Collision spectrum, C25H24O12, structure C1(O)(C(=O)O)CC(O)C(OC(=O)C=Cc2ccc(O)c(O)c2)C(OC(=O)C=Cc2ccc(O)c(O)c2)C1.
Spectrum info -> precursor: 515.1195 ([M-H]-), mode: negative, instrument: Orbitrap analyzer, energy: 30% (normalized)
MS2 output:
{"MZ": [135.0455, 155.0348, 173.0453, 179.0348, 191.0558, 353.0854],
 "y": [8, 4, 100, 72, 18, 65]}
